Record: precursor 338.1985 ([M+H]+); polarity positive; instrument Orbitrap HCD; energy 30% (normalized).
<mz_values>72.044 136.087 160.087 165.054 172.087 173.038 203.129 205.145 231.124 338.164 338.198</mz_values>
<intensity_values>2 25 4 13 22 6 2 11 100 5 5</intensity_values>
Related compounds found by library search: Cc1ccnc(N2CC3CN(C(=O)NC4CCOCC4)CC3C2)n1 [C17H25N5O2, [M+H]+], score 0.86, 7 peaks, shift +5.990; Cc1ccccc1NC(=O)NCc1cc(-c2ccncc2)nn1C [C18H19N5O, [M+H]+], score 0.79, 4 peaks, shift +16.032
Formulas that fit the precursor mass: C11H25ClFN9 (+2.0 ppm), C18H28ClN3O (-2.6 ppm), C19H23N5O (+2.9 ppm), C15H28FNO6 (+3.4 ppm), C13H25F2N5O3 (-3.9 ppm); 12 CHNOPSFCl formulas within 5 ppm
What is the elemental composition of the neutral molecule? C19H23N5O
Canonical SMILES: Cc1ccnc(N2CC3CN(C(=O)Nc4ccccc4C)CC3C2)n1
Assigned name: N-(2-methylphenyl)-5-(4-methylpyrimidin-2-yl)-octahydropyrrolo[3,4-c]pyrrole-2-carboxamide
